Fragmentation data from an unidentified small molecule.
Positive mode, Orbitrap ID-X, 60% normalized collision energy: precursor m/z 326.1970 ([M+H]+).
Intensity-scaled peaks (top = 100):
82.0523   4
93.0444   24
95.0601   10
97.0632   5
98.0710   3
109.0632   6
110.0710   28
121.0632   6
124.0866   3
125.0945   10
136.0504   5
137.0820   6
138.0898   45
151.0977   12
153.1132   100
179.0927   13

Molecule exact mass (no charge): 325.1903. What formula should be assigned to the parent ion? C18H24N5O+. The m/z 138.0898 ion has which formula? C6H10N4+. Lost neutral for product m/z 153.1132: C11H11NO. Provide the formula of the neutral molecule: C18H23N5O. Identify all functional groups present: aniline nitrogen, urea, benzene ring. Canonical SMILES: Cc1cc(NC(=O)NC2Cc3ccccc3C2C)c(N(C)C)nn1.
